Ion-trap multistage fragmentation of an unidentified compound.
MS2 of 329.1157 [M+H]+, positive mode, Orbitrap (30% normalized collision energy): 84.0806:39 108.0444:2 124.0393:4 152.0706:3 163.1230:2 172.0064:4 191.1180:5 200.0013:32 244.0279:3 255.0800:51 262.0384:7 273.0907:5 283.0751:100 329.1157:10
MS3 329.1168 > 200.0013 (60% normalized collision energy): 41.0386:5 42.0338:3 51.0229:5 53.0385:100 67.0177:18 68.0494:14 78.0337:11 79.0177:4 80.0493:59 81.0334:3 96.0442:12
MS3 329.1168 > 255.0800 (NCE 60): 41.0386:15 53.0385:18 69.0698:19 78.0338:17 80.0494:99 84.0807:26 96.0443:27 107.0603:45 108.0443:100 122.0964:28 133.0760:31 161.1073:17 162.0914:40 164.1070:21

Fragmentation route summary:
C14H21N2O5S+ -(C7H15NO)-> C7H6NO4S+
C14H21N2O5S+ -(C3H6O2)-> C11H15N2O3S+
{"formula": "C14H20N2O5S", "smiles": "CCOC(=O)Cn1cc(S(=O)(=O)N2CCCCC2)ccc1=O", "name": "ETHYL 2-[2-OXO-5-(PIPERIDINE-1-SULFONYL)-1,2-DIHYDROPYRIDIN-1-YL]ACETATE"}
